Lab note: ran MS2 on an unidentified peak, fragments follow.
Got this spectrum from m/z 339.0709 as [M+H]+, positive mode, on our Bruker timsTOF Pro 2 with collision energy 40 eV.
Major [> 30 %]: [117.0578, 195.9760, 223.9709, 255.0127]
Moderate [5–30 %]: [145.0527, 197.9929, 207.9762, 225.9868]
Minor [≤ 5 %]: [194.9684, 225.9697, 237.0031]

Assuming [M+H]+, what neutral mass results? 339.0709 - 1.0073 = 338.0636 Da.
The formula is C15H19BrN2O2 (+1.9 ppm, RDBE 7).
Explained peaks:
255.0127 C10H12BrN2O+, loss of C5H8O
225.9868 C9H9BrNO+, loss of C6H11NO
223.9709 C9H7BrNO+, loss of C6H13NO
207.9762 C9H7BrN+, loss of C6H13NO2
197.9929 C8H9BrN+, loss of C7H11NO2
195.9760 C8H7BrN+, loss of C7H13NO2
194.9684 C8H6BrN+, loss of C7H14NO2
145.0527 C9H7NO+, loss of C6H13BrNO
117.0578 C8H7N+, loss of C7H13BrNO2
Each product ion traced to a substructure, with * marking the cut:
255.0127 *N(C)C(=O)c1cc(Br)cnc1C1CC1
225.9868 *C(=O)c1cc(Br)cnc1C1CC1
223.9709 *C(=O)c1cc(Br)cnc1C1CC1
197.9929 *c1cc(Br)cnc1C1CC1
Everything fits CN(CC1(CO)CC1)C(=O)c1cc(Br)cnc1C1CC1, a C15H19BrN2O2 molecule.
